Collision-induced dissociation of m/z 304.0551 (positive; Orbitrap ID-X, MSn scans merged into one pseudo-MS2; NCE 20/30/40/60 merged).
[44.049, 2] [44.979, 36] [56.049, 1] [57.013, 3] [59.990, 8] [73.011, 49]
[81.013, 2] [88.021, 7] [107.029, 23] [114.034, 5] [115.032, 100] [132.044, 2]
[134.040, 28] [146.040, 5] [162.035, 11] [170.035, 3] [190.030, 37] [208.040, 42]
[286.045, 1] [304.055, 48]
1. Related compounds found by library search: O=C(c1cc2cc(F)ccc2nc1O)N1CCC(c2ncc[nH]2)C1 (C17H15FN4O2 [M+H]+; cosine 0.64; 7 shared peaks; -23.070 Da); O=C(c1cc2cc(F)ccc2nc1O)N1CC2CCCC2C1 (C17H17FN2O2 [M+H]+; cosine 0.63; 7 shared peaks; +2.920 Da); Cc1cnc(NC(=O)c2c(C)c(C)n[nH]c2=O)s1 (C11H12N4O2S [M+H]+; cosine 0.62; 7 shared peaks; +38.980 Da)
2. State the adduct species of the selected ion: [M+H]+
3. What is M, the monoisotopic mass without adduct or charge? 303.0478
4. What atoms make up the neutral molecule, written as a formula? C14H10FN3O2S
5. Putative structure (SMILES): Cc1cnc(NC(=O)c2c[nH]c3c(F)cccc3c2=O)s1
